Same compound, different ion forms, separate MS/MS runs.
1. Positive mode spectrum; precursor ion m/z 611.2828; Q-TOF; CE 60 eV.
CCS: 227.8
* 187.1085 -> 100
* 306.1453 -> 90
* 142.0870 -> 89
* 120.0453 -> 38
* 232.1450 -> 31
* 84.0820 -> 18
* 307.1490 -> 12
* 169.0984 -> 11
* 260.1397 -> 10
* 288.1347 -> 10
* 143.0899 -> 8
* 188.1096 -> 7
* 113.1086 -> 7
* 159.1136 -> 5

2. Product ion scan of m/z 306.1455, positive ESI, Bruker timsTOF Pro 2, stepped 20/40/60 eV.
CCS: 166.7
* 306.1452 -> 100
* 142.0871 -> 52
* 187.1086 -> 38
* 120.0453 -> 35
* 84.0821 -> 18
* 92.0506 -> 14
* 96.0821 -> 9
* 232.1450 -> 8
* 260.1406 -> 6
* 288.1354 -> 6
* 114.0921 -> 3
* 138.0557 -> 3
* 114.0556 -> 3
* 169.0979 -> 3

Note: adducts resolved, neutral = 305.1378 from 611.2828 as [2M+H]+, 305.1382 from 306.1455 as [M+H]+.
FORMULA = C15H19N3O4
FRAGMENTS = from the [2M+H]+ precursor, 306.1453 C15H20N3O4+; 232.1450 C13H18N3O+; 187.1085 C8H15N2O3+; 142.0870 C7H12NO2+; 120.0453 C7H6NO+
SMILES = O=C1C(NC(=O)Cc2cccnc2)CCCCN1CC(=O)O
